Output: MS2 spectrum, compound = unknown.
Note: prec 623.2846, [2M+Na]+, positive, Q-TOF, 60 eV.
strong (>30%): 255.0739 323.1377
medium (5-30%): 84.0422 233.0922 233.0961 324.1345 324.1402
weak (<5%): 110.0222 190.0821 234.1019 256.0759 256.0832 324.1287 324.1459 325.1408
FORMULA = C17H20N2O3
SMILES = o1nc(C)cc1C(=O)N(c1ccc(OC)cc1)C(C)C1CC1
NAME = N-(1-cyclopropylethyl)-N-(4-methoxyphenyl)-3-methyl-1,2-oxazole-5-carboxamide
